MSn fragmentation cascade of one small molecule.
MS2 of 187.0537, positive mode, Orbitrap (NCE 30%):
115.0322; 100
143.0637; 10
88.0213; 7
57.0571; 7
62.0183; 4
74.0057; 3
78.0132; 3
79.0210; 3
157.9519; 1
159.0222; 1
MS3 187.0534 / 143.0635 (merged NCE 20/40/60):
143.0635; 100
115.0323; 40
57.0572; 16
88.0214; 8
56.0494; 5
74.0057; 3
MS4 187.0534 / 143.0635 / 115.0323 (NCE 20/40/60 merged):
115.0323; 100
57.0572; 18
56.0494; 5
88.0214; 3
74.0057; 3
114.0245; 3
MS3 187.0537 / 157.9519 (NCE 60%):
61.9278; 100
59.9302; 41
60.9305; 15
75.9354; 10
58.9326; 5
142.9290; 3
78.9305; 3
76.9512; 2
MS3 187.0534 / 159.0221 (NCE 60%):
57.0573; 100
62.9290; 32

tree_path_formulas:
C7H11N2O2S+, minus CO2 gives C6H11N2S+, minus C2H4 gives C4H7N2S+
C7H11N2O2S+, minus C2H4 gives C5H7N2O2S+
1. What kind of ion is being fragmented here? [M+H]+
2. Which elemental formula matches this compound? C7H10N2O2S
3. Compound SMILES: CCOC(=O)n1ccn(C)c1=S
4. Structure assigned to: Carbimazole
